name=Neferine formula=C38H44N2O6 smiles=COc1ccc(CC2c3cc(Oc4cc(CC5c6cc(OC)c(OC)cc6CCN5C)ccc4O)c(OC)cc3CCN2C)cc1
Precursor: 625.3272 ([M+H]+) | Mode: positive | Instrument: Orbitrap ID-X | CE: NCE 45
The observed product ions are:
266.1311|6[C18H18O2+]  254.1309|3[C17H18O2+]  206.1180|100[C12H16NO2+]  189.0911|7[C12H13O2+]  176.1072|15[C11H14NO+]  174.0913|3[C11H12NO+]  135.0802|7[C9H11O+]  121.0646|16[C8H9O+]
